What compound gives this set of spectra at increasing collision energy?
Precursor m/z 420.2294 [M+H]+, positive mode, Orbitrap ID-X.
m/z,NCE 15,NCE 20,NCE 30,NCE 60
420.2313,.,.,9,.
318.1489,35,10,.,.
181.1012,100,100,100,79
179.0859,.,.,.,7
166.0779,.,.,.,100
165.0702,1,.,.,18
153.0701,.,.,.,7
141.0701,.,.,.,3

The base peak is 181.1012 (C14H13+) when the collision energy is low and 166.0779 (C13H10+) when it is high.
Top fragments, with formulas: 318.1489 C21H20NO2+; 181.1012 C14H13+; 166.0779 C13H10+; 165.0702 C13H9+
Composition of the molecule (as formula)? C25H29N3O3
Chemical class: Benzene and substituted derivatives / Biphenyls and derivatives
Assigned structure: c1ccccc1-c1cccc(COc2ccc(CNCCNC(C)=O)c(OC)n2)c1C
